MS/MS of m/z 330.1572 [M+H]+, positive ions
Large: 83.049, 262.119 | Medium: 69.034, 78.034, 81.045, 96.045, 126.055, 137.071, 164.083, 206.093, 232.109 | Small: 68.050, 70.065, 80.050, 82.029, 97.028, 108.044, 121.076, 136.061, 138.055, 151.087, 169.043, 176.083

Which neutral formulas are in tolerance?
C14H24N3O4P (-1.6 ppm), C16H19N5O3 (+3.4 ppm), C13H25F2NO4S (+8.2 ppm); 39 CHNOPSFCl formulas within 10 ppm
What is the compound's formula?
C16H19N5O3
Formula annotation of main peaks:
262.119 C13H16N3O3+; 83.049 C5H7O+; 81.045 C4H5N2+
What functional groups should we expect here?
pyrazole
Write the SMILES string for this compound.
CCc1onc(C)c1-c1nnc(C2OCCC2Cn2cccn2)o1
Can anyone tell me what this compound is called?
2-(5-ethyl-3-methyl-1,2-oxazol-4-yl)-5-[(2S,3S)-3-[(1H-pyrazol-1-yl)methyl]oxolan-2-yl]-1,3,4-oxadiazole
Instrument:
Bruker timsTOF Pro 2
CE:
40 eV
CCS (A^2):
180.1
